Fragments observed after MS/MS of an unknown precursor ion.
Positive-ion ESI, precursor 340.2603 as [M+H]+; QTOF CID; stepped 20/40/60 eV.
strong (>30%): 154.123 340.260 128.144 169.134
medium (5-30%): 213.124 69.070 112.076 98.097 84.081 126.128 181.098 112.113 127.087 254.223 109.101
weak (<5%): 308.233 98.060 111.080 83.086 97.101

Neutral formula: C18H33N3O3
Present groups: amide; methoxy; urea; piperidine
Chemical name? N-[1-(3-methoxypropanoyl)piperidin-4-yl]-3,5-dimethylazepane-1-carboxamide
Connectivity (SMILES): COCCC(=O)N1CCC(NC(=O)N2CCC(C)CC(C)C2)CC1
